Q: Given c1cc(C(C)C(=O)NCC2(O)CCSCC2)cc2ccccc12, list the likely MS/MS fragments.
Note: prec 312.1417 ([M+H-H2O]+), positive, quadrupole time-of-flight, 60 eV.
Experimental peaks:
[155.086,100],[154.077,35],[153.070,54],[152.063,7],[129.070,27],[128.062,22],
[127.055,30],[115.054,26],[113.042,17],[102.038,2],[85.011,13],[79.054,28],
[77.039,35],[67.055,2]
CCS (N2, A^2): 179.3
